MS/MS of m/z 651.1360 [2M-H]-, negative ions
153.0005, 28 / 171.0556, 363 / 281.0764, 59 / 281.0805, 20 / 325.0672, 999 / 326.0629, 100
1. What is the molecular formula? C17H14N2O3S
2. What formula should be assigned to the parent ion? C34H27N4O6S2-
3. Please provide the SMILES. O=C(O)CC(NC(=O)c1ccc2ncccc2c1)c1cccs1
4. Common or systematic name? 3-[(quinolin-6-yl)formamido]-3-(thiophen-2-yl)propanoic acid
5. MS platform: Bruker timsTOF Pro 2
6. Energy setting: 40 eV
7. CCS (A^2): 235.9
